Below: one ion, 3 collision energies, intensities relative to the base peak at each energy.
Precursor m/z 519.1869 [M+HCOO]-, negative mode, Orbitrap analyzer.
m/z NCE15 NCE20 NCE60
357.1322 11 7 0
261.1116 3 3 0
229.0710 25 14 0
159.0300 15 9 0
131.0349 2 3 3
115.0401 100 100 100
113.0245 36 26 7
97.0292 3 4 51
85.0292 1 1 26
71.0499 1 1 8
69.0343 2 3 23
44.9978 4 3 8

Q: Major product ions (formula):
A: 229.0710 C10H13O6-; 159.0300 C6H7O5-; 115.0401 C5H7O3-; 113.0245 C5H5O3-; 97.0292 C5H5O2-; 85.0292 C4H5O2-; 69.0343 C4H5O-
Q: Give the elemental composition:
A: C25H30O9
Q: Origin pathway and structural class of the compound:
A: Terpenoids; Sesquiterpenoids
Q: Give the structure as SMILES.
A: C=C1CC(OC(=O)C(=CCO)COC(=O)C(C)=CCO)C2C(=C)C(=O)OC2C2C(C)C(=O)CC12
Q: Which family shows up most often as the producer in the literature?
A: Asteraceae
